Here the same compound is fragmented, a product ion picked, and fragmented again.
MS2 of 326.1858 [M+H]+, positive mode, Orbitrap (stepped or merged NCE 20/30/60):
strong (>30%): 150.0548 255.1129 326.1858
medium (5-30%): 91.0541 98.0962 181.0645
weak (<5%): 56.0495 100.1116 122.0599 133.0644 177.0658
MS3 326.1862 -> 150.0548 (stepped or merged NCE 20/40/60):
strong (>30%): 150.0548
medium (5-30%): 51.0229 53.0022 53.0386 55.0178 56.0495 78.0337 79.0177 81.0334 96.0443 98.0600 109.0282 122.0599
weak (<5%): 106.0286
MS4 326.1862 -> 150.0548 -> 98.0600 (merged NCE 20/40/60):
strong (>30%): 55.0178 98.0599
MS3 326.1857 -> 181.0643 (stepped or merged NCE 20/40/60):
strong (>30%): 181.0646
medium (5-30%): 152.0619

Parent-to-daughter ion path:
C19H24N3O2+ -(C11H16N2)-> C8H8NO2+ -(C3O)-> C5H8NO+
FORMULA: C19H23N3O2
NAME: N-BENZYL-6-OXO-1-[2-(PYRROLIDIN-1-YL)ETHYL]-1,6-DIHYDROPYRIDINE-3-CARBOXAMIDE
SMILES: N(Cc1ccccc1)C(=O)c1ccc(=O)n(CCN2CCCC2)c1
